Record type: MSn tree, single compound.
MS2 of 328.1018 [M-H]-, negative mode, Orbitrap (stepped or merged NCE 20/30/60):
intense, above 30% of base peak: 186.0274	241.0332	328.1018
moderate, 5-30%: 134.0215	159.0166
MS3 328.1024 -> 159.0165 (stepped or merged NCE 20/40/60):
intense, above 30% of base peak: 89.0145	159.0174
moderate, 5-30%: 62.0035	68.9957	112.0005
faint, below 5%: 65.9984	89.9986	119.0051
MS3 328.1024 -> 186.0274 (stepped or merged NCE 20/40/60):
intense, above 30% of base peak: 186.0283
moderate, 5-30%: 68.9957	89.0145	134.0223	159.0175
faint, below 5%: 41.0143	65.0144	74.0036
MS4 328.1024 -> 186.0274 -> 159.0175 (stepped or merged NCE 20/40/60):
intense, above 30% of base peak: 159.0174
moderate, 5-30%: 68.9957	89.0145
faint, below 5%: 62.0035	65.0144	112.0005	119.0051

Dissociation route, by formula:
C13H13F3N5O2- -(C6H10N2O2)-> C7H3F3N3- -(CHN)-> C6H2F3N2-
Q: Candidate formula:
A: C13H14F3N5O2
Q: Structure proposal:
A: n1nc2cc(C(F)(F)F)ccn2c1CNC(=O)N1CCOCC1
